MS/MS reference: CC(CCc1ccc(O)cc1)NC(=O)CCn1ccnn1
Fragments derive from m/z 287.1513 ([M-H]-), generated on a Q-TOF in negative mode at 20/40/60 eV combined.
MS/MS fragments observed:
68.026[61]
106.043[4]
119.050[55]
121.065[8]
190.088[4]
218.119[100]
287.151[45]
CCS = 175.9
